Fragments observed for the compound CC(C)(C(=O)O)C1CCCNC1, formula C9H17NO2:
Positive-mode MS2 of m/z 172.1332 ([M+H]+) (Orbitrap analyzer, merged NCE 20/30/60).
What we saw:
44.0495 <29> "C2H6N+", 55.0543 <6> "C4H7+", 56.0496 <5> "C3H6N+", 67.0543 <5> "C5H7+", 68.0495 <4> "C4H6N+", 70.0652 <2> "C4H8N+", 82.0653 <3> "C5H8N+", 83.0730 <6> "C5H9N+", 84.0807 <3> "C5H10N+", 126.1274 <22> "C8H16N+", 137.0958 <3> "C9H13O+", 154.1223 <52> "C9H16NO+", 172.1329 <100> "C9H18NO2+"
